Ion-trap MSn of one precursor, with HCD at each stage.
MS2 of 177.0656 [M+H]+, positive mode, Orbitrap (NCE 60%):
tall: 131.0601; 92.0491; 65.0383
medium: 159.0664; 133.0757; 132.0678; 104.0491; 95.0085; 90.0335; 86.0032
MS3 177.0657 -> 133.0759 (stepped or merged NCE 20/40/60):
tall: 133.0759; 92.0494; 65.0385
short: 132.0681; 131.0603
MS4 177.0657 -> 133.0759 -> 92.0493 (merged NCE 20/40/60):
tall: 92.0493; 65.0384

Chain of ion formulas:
C9H9N2O2+ -(CO2)-> C8H9N2+ -(C2H3N)-> C6H6N+
- Assigned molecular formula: C9H8N2O2
- Structure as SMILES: Cc1nc2ccc(C(=O)O)cc2[nH]1
